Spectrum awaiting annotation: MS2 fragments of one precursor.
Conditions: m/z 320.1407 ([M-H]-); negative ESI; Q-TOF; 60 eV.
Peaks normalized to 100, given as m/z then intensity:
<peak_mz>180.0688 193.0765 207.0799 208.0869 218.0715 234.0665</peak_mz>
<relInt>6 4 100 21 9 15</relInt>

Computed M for [M-H]-: 320.1407 + 1.0073 = 321.1480
formula_candidates=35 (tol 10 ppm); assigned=C19H19N3O2; error=+0.8 ppm; rdbe=12
Interpreting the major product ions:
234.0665 C14H8N3O-, loss of C5H10O
218.0715 C14H8N3-, loss of C5H10O2
193.0765 C13H9N2-, loss of C6H9NO2
Fragment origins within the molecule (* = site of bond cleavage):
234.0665 *C(=O)Nc1ccc2[nH]c(-c3ccccc3)nc2c1
193.0765 *c1ccc2[nH]c(-c3ccccc3)nc2c1
Record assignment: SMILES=O=C(Nc1ccc2[nH]c(-c3ccccc3)nc2c1)C1CCCOC1; formula=C19H19N3O2
